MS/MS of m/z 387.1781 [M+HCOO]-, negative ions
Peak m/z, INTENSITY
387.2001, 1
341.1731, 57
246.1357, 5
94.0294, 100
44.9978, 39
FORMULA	C17H22N6O2
FRAGMENTS	341.1731 C17H21N6O2-; 246.1357 C12H16N5O-; 94.0294 C5H4NO-
SMILES	Cc1nc2n(n1)CC(NC(=O)N1CCC(Oc3ccncc3)C1)CC2
INSTRUMENT	Orbitrap ID-X
COLLISION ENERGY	stepped or merged NCE 15/20/60
